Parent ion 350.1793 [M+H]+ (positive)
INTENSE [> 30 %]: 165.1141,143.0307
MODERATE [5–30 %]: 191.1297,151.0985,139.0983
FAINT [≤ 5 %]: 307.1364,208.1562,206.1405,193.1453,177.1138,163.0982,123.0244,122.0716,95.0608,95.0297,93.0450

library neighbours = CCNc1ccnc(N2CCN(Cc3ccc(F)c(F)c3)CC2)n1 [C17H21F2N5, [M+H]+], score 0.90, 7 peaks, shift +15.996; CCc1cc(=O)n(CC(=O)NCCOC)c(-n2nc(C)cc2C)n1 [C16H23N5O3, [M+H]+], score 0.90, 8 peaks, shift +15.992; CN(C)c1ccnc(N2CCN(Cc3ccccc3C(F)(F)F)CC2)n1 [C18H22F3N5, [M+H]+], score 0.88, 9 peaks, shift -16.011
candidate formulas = C17H21F2N5O (+1.7 ppm), C11H23N7O6 (+3.0 ppm), C16H26ClF2N3O (-3.5 ppm), C15H27NO8 (-4.7 ppm); 39 CHNOPSFCl formulas within 10 ppm
formula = C17H21F2N5O
fragments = 191.1297 C10H15N4+; 163.0982 C8H11N4+; 143.0307 C7H5F2O+; 139.0983 C6H11N4+; 122.0716 C6H8N3+
groups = phenol; tertiary amine; benzene ring; piperazine; pyrimidine; aryl fluoride
smiles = CN(C)c1nccc(N2CCN(Cc3cc(F)c(O)c(F)c3)CC2)n1
instrument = Bruker timsTOF Pro 2
collision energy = 40 eV
ccs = 188.2
